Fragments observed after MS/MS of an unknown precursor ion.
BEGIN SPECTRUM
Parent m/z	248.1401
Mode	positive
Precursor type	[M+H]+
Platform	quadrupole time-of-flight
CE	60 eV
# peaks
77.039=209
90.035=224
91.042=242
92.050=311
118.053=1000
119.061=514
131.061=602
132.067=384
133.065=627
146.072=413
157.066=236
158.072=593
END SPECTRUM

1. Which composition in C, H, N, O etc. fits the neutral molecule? C13H17N3O2
2. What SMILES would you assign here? O(C)C1CC(CO)N(c2nc3ccccc3[nH]2)C1
